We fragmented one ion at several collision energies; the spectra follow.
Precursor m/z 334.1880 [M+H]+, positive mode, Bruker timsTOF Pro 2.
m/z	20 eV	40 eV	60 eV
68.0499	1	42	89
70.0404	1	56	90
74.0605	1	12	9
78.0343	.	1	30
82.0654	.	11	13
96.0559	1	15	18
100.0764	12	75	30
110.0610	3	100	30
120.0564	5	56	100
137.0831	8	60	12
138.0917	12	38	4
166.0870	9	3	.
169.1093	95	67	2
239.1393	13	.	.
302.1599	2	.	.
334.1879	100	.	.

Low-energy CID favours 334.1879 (C16H24N5O3+), whereas high-energy CID favours 120.0564 (C6H6N3+).
Note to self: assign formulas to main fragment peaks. 239.1393 C12H19N2O3+, 169.1093 C7H13N4O+, 138.0917 C8H12NO+, 137.0831 C6H9N4+, 120.0564 C6H6N3+, 110.0610 C6H8NO+, 100.0764 C5H10NO+, 96.0559 C4H6N3+. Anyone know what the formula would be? C16H23N5O3. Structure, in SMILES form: CCc1noc(CC)c1CC(=O)N1CC(OC)CC1c1ncn[nH]1. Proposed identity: 2-(3,5-diethyl-1,2-oxazol-4-yl)-1-[(2S,4R)-4-methoxy-2-(1H-1,2,4-triazol-5-yl)pyrrolidin-1-yl]ethan-1-one.
